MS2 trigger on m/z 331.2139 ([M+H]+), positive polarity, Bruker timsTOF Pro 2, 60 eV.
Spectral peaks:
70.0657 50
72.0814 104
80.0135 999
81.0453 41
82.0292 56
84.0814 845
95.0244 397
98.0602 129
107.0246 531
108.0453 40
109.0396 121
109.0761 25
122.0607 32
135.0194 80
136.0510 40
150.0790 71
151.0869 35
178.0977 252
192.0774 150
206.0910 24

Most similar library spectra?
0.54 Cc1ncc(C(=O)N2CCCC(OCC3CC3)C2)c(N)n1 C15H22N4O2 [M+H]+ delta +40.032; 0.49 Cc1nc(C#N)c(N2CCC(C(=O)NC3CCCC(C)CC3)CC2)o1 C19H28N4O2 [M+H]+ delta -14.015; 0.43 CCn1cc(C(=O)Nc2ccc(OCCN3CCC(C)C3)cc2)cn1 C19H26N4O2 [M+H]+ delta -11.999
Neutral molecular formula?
C18H26N4O2
Which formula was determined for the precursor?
C18H27N4O2+
Write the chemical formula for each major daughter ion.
192.0774 C9H10N3O2+; 178.0977 C9H12N3O+; 109.0396 C5H5N2O+; 107.0246 C5H3N2O+; 98.0602 C5H8NO+; 95.0244 C4H3N2O+; 84.0814 C5H10N+; 80.0135 C4H2NO+
Structure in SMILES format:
CC(C1CC1)N(C(=O)Cn1cc(C(=O)N2CCCC2)cn1)C1CC1
